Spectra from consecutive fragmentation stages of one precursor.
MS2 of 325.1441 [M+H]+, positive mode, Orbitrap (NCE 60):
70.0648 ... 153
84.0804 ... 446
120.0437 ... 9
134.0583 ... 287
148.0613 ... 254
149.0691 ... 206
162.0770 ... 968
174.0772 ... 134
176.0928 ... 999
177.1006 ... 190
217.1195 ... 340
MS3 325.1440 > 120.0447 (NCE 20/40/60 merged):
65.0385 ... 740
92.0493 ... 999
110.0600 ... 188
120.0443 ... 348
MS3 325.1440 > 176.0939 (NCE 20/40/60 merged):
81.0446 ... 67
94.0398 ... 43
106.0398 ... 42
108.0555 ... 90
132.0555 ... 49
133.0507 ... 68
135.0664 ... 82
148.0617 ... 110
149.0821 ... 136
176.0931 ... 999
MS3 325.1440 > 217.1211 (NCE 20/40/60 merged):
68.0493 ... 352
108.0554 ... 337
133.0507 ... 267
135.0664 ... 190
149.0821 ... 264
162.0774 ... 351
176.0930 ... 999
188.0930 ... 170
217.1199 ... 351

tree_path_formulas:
C13H21N6O2S+ -(C5H11NO2S)-> C8H10N5+
State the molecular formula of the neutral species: C13H20N6O2S
SMILES: CN(C1CCN(c2ncnc3ncn(C)c23)CC1)S(C)(=O)=O
